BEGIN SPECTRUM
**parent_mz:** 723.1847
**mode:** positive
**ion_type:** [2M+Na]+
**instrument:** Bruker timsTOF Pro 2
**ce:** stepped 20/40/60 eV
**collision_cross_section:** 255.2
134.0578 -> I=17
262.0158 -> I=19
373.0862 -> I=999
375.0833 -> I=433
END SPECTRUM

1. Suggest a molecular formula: C16H19ClN4OS
2. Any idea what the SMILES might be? N(C(=O)C(C)Sc1nnc(-c2cccc(Cl)c2)n1CC)C1CC1
